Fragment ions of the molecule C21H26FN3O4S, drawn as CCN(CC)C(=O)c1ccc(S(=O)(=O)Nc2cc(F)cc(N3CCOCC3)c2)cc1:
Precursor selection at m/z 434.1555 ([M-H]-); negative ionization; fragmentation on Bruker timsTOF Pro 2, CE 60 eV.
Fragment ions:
194.086 22
195.094 72 C10H12FN2O-
270.118 100
277.046 50
296.122 20
298.141 20
303.062 21 C15H12FN2O2S-
312.151 22
324.152 48
326.132 33
326.168 24
370.196 27
CCS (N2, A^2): 205.0
